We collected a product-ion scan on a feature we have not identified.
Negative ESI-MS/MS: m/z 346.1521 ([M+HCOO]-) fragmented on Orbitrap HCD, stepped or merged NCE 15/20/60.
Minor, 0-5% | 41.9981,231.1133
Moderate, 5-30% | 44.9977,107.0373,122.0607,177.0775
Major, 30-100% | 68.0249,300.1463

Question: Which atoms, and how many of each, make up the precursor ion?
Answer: C16H20N5O4-
Question: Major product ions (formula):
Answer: 300.1463 C15H18N5O2-, 231.1133 C13H15N2O2-, 177.0775 C8H9N4O-, 122.0607 C7H8NO-, 68.0249 C2H2N3-
Question: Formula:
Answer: C15H19N5O2
Question: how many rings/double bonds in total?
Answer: 9
Question: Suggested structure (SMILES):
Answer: C1CCC(Cn2cncn2)N1C(=O)Nc1cccc(OC)c1
